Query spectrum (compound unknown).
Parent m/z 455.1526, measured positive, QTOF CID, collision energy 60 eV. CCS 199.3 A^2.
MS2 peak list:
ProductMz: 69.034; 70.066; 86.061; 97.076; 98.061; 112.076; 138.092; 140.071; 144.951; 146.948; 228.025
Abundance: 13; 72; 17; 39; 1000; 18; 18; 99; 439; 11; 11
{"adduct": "[M+H]+", "fragments": "144.951 C5H2ClOS+, 140.071 C7H10NO2+, 98.061 C5H8NO+, 97.076 C5H9N2+, 70.066 C4H8N+", "formula": "C20H27ClN4O4S", "rdbe": "9", "smiles": "O=C(c1cc(Cl)cs1)N1CCCC(C(=O)NCCNC(=O)CCN2CCCC2=O)C1", "name": "N-(2-{[1-(4-chlorothiophene-2-carbonyl)piperidin-3-yl]formamido}ethyl)-3-(2-oxopyrrolidin-1-yl)propanamide"}
